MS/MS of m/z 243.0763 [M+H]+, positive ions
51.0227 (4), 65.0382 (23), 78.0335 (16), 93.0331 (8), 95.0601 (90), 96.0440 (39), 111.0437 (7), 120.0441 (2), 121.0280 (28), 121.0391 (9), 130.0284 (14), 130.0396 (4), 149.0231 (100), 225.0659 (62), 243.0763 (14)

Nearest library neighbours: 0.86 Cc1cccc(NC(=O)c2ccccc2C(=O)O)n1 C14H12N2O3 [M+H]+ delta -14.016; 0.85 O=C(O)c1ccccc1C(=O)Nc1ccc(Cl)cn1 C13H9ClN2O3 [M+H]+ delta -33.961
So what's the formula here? C13H10N2O3
The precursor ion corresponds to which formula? C13H11N2O3+
Rings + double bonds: 10
Detected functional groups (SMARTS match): carboxylic acid, amide, benzene ring, pyridine
Top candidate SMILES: O=C(O)c1ccccc1C(=O)Nc1ccccn1
Known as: 2-[(pyridin-2-yl)carbamoyl]benzoic acid
Instrument: Orbitrap ID-X
Collision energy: merged NCE 20/30/60
